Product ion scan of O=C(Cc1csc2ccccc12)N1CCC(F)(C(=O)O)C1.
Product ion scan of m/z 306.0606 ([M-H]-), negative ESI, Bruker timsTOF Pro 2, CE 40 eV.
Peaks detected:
68.050   2
101.039   3
112.040   76
132.046   99
146.019   25
147.027   100
173.007   3
Ion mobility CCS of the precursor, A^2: 175.2
